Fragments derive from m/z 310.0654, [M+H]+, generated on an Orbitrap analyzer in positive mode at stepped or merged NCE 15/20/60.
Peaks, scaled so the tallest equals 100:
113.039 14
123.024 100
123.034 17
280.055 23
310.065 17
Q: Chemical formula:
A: C13H12FN3O3S
Q: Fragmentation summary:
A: 280.055 C12H11FN3O2S+; 123.024 C7H4FO+; 113.039 C6H6FO+
Q: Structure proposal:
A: CSc1nnc(C)c(=O)n1COC(=O)c1cccc(F)c1
